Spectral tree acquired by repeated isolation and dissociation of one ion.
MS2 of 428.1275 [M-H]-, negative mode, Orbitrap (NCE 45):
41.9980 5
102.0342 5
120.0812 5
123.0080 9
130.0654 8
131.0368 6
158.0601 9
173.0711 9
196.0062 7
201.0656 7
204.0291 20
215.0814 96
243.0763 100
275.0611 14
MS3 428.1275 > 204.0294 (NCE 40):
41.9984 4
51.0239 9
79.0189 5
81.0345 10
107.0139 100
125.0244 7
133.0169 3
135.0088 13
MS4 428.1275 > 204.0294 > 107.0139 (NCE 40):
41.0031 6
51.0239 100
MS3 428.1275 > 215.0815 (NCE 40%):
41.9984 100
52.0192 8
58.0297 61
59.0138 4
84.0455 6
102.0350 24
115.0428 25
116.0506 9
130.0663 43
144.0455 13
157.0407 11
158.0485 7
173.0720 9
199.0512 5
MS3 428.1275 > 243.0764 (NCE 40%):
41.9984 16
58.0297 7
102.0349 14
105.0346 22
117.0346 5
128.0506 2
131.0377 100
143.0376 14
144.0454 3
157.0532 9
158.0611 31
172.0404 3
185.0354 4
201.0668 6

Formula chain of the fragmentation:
C21H22N3O5S- -(C9H11NO3S)-> C12H11N2O2-
C21H22N3O5S- -(C8H11NO2S)-> C13H11N2O3-
{"formula": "C21H23N3O5S", "smiles": "COc1ccc(-c2c(C)noc2NC(C)=O)cc1S(=O)(=O)N(C)c1ccc(C)cc1", "name": "N-(4-{4-METHOXY-3-[METHYL(4-METHYLPHENYL)SULFAMOYL]PHENYL}-3-METHYL-1,2-OXAZOL-5-YL)ACETAMIDE"}
